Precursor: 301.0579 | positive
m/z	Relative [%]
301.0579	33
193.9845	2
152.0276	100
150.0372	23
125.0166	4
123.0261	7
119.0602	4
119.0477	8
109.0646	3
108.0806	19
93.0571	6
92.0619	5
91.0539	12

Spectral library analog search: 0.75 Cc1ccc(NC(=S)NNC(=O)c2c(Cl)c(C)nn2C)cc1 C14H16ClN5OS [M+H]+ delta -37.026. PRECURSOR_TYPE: [M+H]+. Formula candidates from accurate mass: C14H12N4S2 (+1.0 ppm), C13H14ClFN2OS (+2.3 ppm), C13H8N4O5 (+3.8 ppm); 29 CHNOPSFCl formulas within 5 ppm. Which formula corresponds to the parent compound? C14H12N4S2. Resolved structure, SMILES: Cc1ccc(NC(=S)Nc2ccc3nsnc3c2)cc1. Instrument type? Orbitrap ID-X. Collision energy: NCE 20/30/60 merged.
